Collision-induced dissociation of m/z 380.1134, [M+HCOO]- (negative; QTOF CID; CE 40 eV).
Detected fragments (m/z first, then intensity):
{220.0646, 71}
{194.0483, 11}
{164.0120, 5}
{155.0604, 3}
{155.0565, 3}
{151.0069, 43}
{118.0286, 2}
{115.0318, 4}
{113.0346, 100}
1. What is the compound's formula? C15H18ClN5O2
2. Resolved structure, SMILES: C(=O)(CNC(=O)NC)N1CCN(c2ccc(C#N)cc2Cl)CC1
